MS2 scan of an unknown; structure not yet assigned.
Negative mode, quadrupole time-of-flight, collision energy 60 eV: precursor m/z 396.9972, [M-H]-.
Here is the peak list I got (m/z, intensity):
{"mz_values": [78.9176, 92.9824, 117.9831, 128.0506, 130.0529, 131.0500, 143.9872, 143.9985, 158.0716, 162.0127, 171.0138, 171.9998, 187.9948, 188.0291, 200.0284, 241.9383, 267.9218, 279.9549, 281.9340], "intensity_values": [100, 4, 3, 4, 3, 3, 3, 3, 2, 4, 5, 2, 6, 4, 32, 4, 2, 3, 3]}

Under [M-H]-, neutral M equals 396.9972 + 1.0073 = 398.0045 Da.
The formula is C14H15BrN4O3S (-0.9 ppm, RDBE 9).
Can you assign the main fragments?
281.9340 C9H5BrN3OS-, loss of C5H9NO2
241.9383 C7H5BrN3S-, loss of C7H9NO3
200.0284 C10H6N3S-, loss of C4H8BrNO3
188.0291 C9H6N3S-, loss of C5H8BrNO3
162.0127 C7H4N3S-, loss of C7H10BrNO3
78.9176 Br-, loss of C14H14N4O3S; bromide
Cleavage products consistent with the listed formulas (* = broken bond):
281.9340 *CC(=O)Nc1cc(-c2ccc(Br)s2)n[nH]1
241.9383 *Nc1cc(-c2ccc(Br)s2)n[nH]1
162.0127 *Nc1cc(-c2ccc(*)s2)n[nH]1
Identification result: 2-[(1-acetylazetidin-3-yl)oxy]-N-[3-(5-bromothiophen-2-yl)-1H-pyrazol-5-yl]acetamide (C14H15BrN4O3S) with SMILES C1C(OCC(=O)Nc2cc(-c3ccc(Br)s3)n[nH]2)CN1C(C)=O.
